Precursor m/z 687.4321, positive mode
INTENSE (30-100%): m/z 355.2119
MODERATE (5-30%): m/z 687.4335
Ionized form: [2M+Na]+
Elemental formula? C18H28N4O2
Instrument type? Bruker timsTOF Pro 2
Collision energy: 20 eV
Collision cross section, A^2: 253.4
